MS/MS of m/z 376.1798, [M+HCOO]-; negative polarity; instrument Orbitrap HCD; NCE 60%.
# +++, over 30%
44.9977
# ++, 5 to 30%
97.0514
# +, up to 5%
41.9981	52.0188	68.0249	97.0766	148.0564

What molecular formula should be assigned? C17H22FN5O
Major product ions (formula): 97.0514 C3H5N4-
Canonical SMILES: c1c(F)ccc2c1CCC2NC(=O)NCc1ncnn1C(C)(C)C
